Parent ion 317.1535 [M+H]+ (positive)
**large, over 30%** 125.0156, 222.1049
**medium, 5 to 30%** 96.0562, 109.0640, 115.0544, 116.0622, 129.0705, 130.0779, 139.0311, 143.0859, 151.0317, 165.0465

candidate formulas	C17H21ClN4 (+2.4 ppm), C12H26F2N2OS2 (+2.4 ppm), C10H24N2O9 (-6.2 ppm), C13H27F2O2PS (+7.8 ppm), C11H26Cl2N4O2 (+9.3 ppm); 44 CHNOPSFCl formulas within 10 ppm
formula	C17H21ClN4
diagnostic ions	125.0156 = chlorobenzyl
smiles	CC1(c2cccc(Cl)c2)CCN(Cc2nccc(N)n2)CC1
instrument	Bruker timsTOF Pro 2
collision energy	60 eV
ccs	181.3
